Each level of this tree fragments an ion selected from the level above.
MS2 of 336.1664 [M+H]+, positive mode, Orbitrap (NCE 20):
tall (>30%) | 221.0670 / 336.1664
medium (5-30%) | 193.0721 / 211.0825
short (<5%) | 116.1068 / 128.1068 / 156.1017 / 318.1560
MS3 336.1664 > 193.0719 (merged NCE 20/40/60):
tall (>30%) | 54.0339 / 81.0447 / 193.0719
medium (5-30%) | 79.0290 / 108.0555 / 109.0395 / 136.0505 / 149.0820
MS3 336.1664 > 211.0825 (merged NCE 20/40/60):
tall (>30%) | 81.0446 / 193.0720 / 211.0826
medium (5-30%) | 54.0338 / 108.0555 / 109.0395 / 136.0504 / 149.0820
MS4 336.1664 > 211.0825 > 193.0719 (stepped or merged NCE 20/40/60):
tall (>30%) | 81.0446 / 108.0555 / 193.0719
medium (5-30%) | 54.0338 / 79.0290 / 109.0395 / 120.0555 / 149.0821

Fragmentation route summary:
C15H22N5O4+ -(C7H13NO2)-> C8H9N4O2+
{"formula": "C15H21N5O4", "smiles": "CC1CN(C(=O)Cn2cnc3c2c(=O)n(C)c(=O)n3C)CC(C)O1"}
